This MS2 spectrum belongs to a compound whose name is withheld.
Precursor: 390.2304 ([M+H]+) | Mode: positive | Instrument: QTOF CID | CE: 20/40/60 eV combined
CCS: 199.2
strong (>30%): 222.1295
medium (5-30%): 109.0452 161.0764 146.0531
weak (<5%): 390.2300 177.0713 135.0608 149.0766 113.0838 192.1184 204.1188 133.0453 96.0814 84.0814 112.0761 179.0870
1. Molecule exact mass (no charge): 389.2227
2. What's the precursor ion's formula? C20H29FN5O2+
3. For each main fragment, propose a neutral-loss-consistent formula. 222.1295 C13H17FNO+, 177.0713 C11H10FO+, 161.0764 C11H10F+, 146.0531 C10H7F+, 135.0608 C9H8F+, 109.0452 C7H6F+
4. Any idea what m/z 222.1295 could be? C13H17FNO+
5. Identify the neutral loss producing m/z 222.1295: C7H12N4O
6. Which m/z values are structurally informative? 109.0452 = fluorobenzyl
7. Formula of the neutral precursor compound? C20H28FN5O2
8. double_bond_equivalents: 9
9. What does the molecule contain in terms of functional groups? alcohol, tertiary amine, benzene ring, pyrrolidine, aryl fluoride
10. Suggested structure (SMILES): OCC1(Cc2ccc(F)cc2)CCN(Cc2nnnn2CC2CCOCC2)C1
